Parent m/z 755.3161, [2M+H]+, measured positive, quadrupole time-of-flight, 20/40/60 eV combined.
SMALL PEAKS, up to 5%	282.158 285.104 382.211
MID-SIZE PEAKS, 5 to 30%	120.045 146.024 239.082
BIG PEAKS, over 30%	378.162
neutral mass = 377.1540
formula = C22H20FN3O2
precursor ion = C44H41F2N6O4+
smiles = O=C(Nc1ccccc1)Nc1ccc(C(=O)NCCc2cccc(F)c2)cc1
